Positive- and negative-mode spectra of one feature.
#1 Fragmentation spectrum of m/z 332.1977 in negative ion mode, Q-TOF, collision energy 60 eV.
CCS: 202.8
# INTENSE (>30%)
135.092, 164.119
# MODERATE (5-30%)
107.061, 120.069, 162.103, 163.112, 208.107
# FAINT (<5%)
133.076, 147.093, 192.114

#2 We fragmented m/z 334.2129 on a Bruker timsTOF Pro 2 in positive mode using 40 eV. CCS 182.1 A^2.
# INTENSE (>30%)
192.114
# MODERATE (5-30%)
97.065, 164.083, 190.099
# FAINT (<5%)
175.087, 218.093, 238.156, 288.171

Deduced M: 333.2050 from 332.1977 as [M-H]-, 333.2056 from 334.2129 as [M+H]+.
Formula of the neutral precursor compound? C18H27N3O3
Can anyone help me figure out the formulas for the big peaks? from the [M+H]+ precursor, 288.171 C16H22N3O2+, 192.114 C10H14N3O+, 190.099 C10H12N3O+, 175.087 C10H11N2O+, 97.065 C6H9O+
Identified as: ethyl 2-{1-[(1S)-2,2-dimethylcyclopropanecarbonyl]piperidin-4-yl}-4-methyl-1H-imidazole-5-carboxylate
Putative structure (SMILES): CCOC(=O)c1[nH]c(C2CCN(C(=O)C3CC3(C)C)CC2)nc1C
